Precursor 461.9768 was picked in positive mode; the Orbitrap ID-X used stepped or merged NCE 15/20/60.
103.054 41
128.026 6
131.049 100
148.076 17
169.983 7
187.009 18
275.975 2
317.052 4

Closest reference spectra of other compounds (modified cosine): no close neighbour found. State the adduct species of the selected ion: [M+H]+. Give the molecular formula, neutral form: C18H15Cl4N3OS. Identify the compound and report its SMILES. O=C(C=Cc1ccccc1)NC(NC(=S)Nc1ccc(Cl)cc1)C(Cl)(Cl)Cl.
